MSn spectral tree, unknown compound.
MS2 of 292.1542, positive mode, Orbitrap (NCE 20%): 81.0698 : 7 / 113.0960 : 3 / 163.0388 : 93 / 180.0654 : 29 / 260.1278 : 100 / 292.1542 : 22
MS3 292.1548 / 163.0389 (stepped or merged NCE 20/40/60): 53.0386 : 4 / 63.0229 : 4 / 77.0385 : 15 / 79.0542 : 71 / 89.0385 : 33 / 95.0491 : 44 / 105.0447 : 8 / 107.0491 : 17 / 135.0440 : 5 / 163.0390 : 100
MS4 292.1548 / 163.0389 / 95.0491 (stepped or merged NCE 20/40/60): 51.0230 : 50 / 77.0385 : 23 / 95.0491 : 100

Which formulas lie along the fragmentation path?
C16H22NO4+, minus C7H15NO gives C9H7O3+, minus C3O2 gives C6H7O+
Adduct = [M+H]+
Formula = C16H21NO4
Smiles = COC1CCCCC1NC(=O)c1cccc(CC(=O)O)c1
